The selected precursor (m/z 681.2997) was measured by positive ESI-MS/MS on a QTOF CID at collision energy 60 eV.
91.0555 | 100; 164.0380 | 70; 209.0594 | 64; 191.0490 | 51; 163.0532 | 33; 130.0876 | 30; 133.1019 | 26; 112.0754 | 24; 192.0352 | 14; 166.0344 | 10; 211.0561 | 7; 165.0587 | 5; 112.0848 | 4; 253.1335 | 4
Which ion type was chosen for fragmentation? [2M+H]+. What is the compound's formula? C16H24N2O4S. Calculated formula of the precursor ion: C32H49N4O8S2+. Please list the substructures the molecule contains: carboxylic acid; sulfonamide; benzene ring; piperidine. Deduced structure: CCCC(NS(=O)(=O)N1CCC(C(=O)O)CC1)c1ccccc1.
